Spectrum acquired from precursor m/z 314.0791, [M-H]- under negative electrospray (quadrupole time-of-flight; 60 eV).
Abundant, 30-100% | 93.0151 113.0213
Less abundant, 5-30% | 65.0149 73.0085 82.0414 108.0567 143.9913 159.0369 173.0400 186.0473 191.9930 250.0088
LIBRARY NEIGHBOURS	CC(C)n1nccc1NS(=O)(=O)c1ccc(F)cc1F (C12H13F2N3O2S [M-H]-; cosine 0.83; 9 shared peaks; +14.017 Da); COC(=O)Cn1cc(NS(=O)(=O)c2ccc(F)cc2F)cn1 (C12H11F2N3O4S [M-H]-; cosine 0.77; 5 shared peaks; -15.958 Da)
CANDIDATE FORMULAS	C14H19FNO2PS (+1.8 ppm), C13H18NO6P (-2.5 ppm), C11H9F4N7 (+2.6 ppm), C13H15F2N3O2S (+3.4 ppm), C14H16F2NO3P (+8.9 ppm); 52 CHNOPSFCl formulas within 10 ppm
FORMULA	C13H15F2N3O2S
SMILES	CCC(C)n1nccc1NS(=O)(=O)c1cccc(F)c1F
